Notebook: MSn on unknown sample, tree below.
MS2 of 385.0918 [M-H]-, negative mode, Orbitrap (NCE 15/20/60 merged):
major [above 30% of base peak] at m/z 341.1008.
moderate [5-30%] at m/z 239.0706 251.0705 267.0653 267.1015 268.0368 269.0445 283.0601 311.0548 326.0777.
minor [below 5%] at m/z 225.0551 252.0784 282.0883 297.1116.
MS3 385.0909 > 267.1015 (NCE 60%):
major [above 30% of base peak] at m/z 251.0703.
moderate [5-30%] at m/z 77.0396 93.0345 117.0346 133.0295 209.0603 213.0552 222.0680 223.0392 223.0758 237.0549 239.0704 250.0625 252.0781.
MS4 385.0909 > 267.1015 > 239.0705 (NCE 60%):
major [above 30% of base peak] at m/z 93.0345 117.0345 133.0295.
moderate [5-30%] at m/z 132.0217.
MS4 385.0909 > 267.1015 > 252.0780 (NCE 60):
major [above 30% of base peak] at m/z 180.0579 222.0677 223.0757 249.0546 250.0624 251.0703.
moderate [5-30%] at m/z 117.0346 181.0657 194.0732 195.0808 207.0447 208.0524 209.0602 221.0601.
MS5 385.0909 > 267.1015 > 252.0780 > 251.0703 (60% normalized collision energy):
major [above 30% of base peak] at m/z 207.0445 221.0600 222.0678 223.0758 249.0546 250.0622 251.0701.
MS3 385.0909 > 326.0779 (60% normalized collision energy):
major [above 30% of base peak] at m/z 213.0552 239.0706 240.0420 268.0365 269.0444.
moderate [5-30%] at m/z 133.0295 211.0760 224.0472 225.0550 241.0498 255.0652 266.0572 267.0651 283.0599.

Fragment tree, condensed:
C20H17O8- -(C3H2O5)-> C17H15O3- -(C2H4)-> C15H11O3-
C20H17O8- -(C3H2O5)-> C17H15O3- -(CH3)-> C16H12O3- -(H)-> C16H11O3-
C20H17O8- -(C2H3O2)-> C18H14O6-
formula	C20H18O8
smiles	COc1cc(-c2ccc(O)cc2)c(OC)c(O)c1C1=CC(=O)OC1CC(=O)O
name	Terphenolide
